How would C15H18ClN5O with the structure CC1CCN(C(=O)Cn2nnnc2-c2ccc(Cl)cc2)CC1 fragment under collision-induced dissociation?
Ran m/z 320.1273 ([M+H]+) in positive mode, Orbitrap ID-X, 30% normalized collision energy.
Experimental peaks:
Intense (> 30 %): [98.0961 [C6H12N+], 140.1068 [C8H14NO+]]
Moderate (5–30 %): [55.0540 [C4H7+], 56.0492 [C3H6N+], 83.0852 [C6H11+], 112.1118 [C7H14N+], 120.0805 [C8H10N+], 126.0911 [C7H12NO+], 155.1178, 292.1222]
Faint (≤ 5 %): [320.1273 [C15H19ClN5O+]]
